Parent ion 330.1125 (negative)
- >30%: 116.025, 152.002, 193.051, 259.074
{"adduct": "[M-H]-", "candidate_formulas": "C16H18ClN5O (-0.6 ppm), C19H19F2NS (-2.6 ppm), C12H24F2NO3PS (+4.6 ppm), C14H17N7OS (-5.3 ppm), C18H18FNO4 (-6.7 ppm); 57 CHNOPSFCl formulas within 10 ppm", "formula": "C16H18ClN5O", "fragments": "259.074 C13H12ClN4-; 152.002 C6H3ClN3-; 116.025 C6H2N3-", "groups": "nitrile; pyridine; aryl chloride", "smiles": "CCc1nnc(CC2CCC(Nc3ncc(C#N)cc3Cl)C2)o1", "instrument": "Bruker timsTOF Pro 2", "collision_energy": "60 eV", "ccs": "177.8"}
